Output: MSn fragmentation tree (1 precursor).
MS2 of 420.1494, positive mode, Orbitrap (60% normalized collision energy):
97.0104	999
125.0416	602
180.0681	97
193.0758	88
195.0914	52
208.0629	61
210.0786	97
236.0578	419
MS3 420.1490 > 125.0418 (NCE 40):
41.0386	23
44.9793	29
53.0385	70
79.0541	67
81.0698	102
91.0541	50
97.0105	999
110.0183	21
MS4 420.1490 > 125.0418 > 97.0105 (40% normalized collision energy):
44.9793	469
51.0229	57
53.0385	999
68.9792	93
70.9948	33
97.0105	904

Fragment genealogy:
C22H22N5O2S+ -(C15H13N5O2)-> C7H9S+ -(C2H4)-> C5H5S+
How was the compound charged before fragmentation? [M+H]+
Candidate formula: C22H21N5O2S
Annotation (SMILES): CCC(NC(=O)c1nnn(-c2ccccc2OC)c1-c1ccccn1)c1cccs1
